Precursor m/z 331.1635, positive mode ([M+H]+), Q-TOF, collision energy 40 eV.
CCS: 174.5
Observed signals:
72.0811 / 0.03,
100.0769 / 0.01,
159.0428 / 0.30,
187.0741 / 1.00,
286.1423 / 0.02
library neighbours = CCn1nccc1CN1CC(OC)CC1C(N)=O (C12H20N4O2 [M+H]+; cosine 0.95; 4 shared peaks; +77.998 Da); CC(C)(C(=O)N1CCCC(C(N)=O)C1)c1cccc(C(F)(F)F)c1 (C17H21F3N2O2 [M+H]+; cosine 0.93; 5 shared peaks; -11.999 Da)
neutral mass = 330.1555
formula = C16H21F3N2O2
smiles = c1(C(F)(F)F)cccc(C(C)(C)C(=O)NCC(C)(C)C(N)=O)c1
